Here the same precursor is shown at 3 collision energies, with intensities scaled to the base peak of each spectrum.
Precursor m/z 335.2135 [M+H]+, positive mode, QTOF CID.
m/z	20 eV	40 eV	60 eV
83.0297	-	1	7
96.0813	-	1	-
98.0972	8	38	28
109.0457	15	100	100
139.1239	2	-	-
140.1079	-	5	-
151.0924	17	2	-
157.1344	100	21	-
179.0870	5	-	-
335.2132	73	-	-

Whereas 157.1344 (C8H17N2O+) is the most intense fragment under gentle conditions, 109.0457 (C7H6F+) prevails under harsh ones.
Fragment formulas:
157.1344 C8H17N2O+, 151.0924 C10H12F+, 109.0457 C7H6F+, 98.0972 C6H12N+
What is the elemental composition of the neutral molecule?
C19H27FN2O2
Which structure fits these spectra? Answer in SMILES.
N1(C(=O)C(C)CCc2ccccc2F)CCC(CNC(C)=O)CC1
